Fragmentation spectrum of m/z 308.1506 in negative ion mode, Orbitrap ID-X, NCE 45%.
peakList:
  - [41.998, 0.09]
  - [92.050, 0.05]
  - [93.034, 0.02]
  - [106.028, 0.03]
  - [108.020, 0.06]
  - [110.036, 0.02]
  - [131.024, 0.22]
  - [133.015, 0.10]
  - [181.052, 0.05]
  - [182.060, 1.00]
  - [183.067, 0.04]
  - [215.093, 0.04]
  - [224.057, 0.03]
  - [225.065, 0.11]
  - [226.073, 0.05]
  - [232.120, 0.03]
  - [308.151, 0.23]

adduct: [M-H]-
formula: C17H19N5O
groups: aniline nitrogen; benzene ring; imidazole; pyrimidine
smiles: c1(NC2CCCCC2)nc(Oc2ccccc2)nc2nc[nH]c12
